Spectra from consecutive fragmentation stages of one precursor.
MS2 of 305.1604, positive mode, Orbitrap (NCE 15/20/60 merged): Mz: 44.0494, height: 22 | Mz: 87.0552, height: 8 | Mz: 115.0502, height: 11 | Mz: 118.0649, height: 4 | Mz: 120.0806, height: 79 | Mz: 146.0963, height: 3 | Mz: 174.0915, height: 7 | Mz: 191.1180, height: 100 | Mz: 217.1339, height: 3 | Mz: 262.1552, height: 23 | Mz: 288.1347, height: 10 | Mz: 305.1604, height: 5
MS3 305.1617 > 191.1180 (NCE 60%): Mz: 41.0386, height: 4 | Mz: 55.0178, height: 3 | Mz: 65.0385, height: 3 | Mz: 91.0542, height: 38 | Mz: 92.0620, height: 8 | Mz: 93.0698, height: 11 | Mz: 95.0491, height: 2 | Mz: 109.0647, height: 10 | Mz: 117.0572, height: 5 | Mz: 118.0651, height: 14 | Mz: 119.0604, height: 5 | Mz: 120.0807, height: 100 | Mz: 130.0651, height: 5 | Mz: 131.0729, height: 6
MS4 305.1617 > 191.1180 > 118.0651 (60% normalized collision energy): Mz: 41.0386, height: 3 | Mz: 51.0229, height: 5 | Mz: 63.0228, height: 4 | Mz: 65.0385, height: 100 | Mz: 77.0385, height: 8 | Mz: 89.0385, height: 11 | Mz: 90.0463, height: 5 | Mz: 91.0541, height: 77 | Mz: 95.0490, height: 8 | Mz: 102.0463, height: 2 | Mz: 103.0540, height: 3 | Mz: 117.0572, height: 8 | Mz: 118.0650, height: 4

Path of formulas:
C15H21N4O3+ -(C4H6N2O2)-> C11H15N2O+ -(C3H7NO)-> C8H8N+
- Precursor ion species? [M+H]+
- What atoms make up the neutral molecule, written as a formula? C15H20N4O3
- Structure, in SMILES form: Cc1ccc(N2CCC(NC(=O)C(C)NC(N)=O)C2=O)cc1
